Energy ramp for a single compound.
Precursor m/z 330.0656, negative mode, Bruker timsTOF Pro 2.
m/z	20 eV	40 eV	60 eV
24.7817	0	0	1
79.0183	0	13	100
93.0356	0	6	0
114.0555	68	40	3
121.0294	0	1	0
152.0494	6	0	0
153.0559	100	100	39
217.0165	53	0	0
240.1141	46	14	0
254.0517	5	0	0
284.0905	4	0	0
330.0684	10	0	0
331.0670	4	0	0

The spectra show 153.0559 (C8H9O3-) as the strongest signal at low energy, with 79.0183 (C5H3O-) taking its place at high energy.
Adduct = [M-H]-
Formula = C13H17NO7S
Smiles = Cc1oc(C)c(S(=O)(=O)N2CCCC2C(=O)O)c1C(=O)OC
